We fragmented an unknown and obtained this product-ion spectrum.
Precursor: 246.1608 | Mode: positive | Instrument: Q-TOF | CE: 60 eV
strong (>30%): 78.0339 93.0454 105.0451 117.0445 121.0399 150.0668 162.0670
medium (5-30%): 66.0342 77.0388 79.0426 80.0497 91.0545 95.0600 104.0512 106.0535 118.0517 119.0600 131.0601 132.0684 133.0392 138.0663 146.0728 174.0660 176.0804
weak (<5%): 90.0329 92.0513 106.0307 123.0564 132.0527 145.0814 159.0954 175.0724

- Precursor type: [M+H]+
- Neutral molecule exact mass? 245.1528
- The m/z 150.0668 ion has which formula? C7H8N3O+
- What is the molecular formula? C14H19N3O
- SMILES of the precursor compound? NC(=O)c1ccnc(N(CC2CC2)CC2CC2)c1
